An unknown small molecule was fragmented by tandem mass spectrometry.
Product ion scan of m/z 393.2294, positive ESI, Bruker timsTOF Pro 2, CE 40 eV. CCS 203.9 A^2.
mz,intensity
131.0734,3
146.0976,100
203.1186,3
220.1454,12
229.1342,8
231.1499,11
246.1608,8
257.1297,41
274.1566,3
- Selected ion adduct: [M+H]+
- Formula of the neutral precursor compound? C23H28N4O2
- Any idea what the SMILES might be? CC(C(=O)Nc1ccc(N2CCCCC2)cc1C(N)=O)N1CCc2ccccc21
- Compound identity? 2-[2-(2,3-dihydro-1H-indol-1-yl)propanamido]-5-(piperidin-1-yl)benzamide
